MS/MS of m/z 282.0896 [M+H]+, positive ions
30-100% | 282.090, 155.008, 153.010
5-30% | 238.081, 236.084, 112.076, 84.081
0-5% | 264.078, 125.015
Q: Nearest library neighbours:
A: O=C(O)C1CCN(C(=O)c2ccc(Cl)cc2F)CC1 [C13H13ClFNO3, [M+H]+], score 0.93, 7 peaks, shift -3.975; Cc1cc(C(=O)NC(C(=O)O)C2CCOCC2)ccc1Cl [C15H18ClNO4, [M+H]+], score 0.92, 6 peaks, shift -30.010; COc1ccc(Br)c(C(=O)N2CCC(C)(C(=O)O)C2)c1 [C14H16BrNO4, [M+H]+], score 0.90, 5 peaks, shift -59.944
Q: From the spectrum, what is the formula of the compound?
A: C14H16ClNO3
Q: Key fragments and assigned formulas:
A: 236.084 C13H15ClNO+, 153.010 C8H6ClO+, 84.081 C5H10N+
Q: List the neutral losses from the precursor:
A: CH2O2 (formic acid (or H2O + CO)) to 236.084
Q: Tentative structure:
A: Cc1cc(Cl)cc(C(=O)N2CCC(C)(C(=O)O)C2)c1
Q: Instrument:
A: Bruker timsTOF Pro 2
Q: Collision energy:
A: 20 eV
Q: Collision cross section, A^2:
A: 164.5
